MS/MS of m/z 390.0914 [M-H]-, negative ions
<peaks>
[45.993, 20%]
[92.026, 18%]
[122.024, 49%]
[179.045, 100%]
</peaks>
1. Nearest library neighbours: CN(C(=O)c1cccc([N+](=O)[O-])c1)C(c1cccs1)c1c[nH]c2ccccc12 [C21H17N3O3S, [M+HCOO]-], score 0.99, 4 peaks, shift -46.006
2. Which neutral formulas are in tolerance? C21H17N3O3S (-1.0 ppm), C14H22F4NO3PS (-1.9 ppm), C15H19ClF5NO3 (+3.4 ppm), C21H15ClFN5 (-3.4 ppm); 73 CHNOPSFCl formulas within 5 ppm
3. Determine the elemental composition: C21H17N3O3S
4. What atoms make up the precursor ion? C21H16N3O3S-
5. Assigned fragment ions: 45.993 NO2-
6. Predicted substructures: amide; nitro; benzene ring; indole; thiophene
7. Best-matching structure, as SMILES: CN(C(=O)c1ccccc1[N+](=O)[O-])C(c1cccs1)c1c[nH]c2ccccc12
8. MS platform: Orbitrap ID-X
9. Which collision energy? 20% (normalized)
